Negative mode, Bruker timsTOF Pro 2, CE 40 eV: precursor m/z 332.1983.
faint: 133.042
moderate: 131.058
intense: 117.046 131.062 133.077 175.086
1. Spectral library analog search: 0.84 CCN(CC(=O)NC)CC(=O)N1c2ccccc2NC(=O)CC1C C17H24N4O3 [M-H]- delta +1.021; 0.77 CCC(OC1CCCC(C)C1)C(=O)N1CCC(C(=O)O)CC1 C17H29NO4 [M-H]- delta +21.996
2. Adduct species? [M-H]-
3. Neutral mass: 333.2052
4. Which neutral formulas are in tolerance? C18H27N3O3 (+1.0 ppm), C13H28ClN7O (+3.6 ppm), C13H27F4N3O2 (+4.9 ppm), C18H27F4N (-7.2 ppm); 17 CHNOPSFCl formulas within 10 ppm
5. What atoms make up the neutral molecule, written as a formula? C18H27N3O3
6. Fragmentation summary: 133.077 C8H9N2-, 133.042 C7H5N2O-, 131.062 C8H7N2-, 117.046 C7H5N2-
7. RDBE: 7
8. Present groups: amide; lactam; alcohol; tertiary amine; benzene ring
9. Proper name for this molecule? 5-{2-[butyl(2-hydroxyethyl)amino]acetyl}-4-methyl-2,3,4,5-tetrahydro-1H-1,5-benzodiazepin-2-one
10. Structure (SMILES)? CCCCN(CCO)CC(=O)N1c2ccccc2NC(=O)CC1C
